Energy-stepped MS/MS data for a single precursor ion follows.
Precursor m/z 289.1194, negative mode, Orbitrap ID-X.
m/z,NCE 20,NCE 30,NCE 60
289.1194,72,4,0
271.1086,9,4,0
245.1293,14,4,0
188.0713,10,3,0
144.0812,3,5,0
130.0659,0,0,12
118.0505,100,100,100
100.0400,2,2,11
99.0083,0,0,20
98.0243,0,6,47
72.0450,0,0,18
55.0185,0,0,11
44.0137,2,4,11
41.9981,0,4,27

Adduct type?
[M-H]-
Elemental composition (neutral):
C15H18N2O4
Identify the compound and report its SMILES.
Cc1cc2ccccc2n1CC(=O)NC(CCO)C(=O)O
